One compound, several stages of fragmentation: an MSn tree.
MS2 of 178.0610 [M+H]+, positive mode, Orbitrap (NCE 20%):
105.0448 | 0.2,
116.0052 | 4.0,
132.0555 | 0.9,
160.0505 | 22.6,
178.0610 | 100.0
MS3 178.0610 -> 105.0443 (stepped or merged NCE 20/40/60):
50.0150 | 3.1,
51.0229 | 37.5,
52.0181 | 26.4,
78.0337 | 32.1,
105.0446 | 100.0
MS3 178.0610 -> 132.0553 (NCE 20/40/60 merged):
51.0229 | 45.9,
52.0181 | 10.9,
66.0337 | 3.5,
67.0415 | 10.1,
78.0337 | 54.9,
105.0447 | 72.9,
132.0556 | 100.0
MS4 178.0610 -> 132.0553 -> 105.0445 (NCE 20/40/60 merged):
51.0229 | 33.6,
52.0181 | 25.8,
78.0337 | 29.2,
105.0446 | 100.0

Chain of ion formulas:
C8H8N3O2+ -(CH2O2)-> C7H6N3+ -(CHN)-> C6H5N2+
Question: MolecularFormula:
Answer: C8H7N3O2
Question: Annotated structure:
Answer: Cc1c(C(=O)O)cnc2ccnn12
